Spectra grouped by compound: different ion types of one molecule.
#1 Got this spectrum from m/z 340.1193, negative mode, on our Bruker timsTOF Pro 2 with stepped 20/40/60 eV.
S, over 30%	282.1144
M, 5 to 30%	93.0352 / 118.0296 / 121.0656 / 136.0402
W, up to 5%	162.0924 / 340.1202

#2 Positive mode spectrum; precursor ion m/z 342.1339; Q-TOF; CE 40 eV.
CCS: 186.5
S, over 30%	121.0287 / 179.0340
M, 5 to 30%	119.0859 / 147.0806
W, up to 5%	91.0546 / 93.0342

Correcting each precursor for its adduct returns 341.1266 from 340.1193 as [M-H]-, 341.1266 from 342.1339 as [M+H]+.
Formula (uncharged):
C19H19NO5
Assign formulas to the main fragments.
from the [M+H]+ precursor, 179.0340 C9H7O4+; 147.0806 C10H11O+; 121.0287 C7H5O2+; 119.0859 C9H11+; 93.0342 C6H5O+
Report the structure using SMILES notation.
Cc1cccc2c1CC(NC(=O)c1ccc(OCC(=O)O)cc1)CO2
